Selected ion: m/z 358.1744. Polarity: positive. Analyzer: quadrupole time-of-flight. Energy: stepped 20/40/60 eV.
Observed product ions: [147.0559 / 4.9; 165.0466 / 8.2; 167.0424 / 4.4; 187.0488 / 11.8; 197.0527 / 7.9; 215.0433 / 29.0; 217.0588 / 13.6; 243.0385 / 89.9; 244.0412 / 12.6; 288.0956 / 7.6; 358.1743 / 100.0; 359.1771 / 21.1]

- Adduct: [M+H]+
- Which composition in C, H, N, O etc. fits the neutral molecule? C17H22F3N3O2
- Report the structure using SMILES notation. CCC(C)CN(CC)C(=O)c1ccc2[nH]c(=O)n(CC(F)(F)F)c2c1
